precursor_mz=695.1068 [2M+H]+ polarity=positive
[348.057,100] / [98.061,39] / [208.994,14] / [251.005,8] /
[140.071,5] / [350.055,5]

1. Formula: C16H14ClN3O2S
2. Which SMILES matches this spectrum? c1ccc2c(Cl)c(-c3noc(CC4CCCC(=O)N4)n3)sc2c1
3. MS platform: Bruker timsTOF Pro 2
4. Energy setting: 40 eV
5. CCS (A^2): 239.0
